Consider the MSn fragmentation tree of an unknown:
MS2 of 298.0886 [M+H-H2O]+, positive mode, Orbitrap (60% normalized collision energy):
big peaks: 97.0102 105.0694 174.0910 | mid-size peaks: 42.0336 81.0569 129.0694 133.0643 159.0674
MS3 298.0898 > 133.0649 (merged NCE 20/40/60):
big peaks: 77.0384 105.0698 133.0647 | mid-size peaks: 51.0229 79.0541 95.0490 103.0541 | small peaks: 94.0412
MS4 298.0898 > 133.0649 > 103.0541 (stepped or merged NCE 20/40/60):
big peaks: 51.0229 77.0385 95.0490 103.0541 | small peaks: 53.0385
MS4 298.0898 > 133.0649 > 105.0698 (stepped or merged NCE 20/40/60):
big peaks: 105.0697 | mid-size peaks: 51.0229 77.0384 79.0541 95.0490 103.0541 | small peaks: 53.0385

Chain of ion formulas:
C17H16NO2S+ -(C8H7NOS)-> C9H9O+ -(CH2O)-> C8H7+
C17H16NO2S+ -(C8H7NOS)-> C9H9O+ -(CO)-> C8H9+
{"formula": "C17H17NO3S", "smiles": "CC(O)(CNC(=O)Cc1ccsc1)c1cc2ccccc2o1"}
